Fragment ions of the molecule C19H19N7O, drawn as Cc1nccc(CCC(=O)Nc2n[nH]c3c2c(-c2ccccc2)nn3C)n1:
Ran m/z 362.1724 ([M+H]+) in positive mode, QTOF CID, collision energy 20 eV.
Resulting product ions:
121.0764=4%
149.0713=100%
166.0979=26%
197.0826=11%
362.1729=21%
